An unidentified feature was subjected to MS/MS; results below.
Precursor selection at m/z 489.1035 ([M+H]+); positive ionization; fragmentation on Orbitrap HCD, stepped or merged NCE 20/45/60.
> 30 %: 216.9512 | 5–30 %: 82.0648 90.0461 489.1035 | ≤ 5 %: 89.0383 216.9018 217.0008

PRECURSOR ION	C23H26IN2O2+
FRAGMENTS	216.9512 C7H6I+, 90.0461 C7H6+, 82.0648 C5H8N+
FORMULA	C23H25IN2O2
GROUPS	imide; tertiary amine; benzene ring; piperidine
SMILES	O=C1CCC(c2ccccc2)(C2CCN(Cc3ccc(I)cc3)CC2)C(=O)N1
NAME	mAChR-IN-1
